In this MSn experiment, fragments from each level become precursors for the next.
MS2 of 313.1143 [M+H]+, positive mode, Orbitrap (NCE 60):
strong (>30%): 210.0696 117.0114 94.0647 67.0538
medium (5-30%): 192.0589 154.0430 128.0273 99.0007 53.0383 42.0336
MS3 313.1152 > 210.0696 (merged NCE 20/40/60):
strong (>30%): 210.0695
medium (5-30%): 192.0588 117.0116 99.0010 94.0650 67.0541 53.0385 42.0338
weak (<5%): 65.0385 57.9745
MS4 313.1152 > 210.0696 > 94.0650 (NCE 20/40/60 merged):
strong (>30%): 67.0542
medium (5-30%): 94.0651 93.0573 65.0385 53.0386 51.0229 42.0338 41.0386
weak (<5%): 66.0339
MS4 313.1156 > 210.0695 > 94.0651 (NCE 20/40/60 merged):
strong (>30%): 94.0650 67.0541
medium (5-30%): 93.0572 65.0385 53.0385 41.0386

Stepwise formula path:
C13H21N4OS2+ -(C4H9NS)-> C9H12N3OS+ -(C3H4N2OS)-> C6H8N+
C13H21N4OS2+ -(C4H9NS)-> C9H12N3OS+ -(C3H4N2OS)-> C6H8N+
FORMULA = C13H20N4OS2
SMILES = Cc1nnc(N2CCCC(C(=O)N3CCSCC3)C2)s1
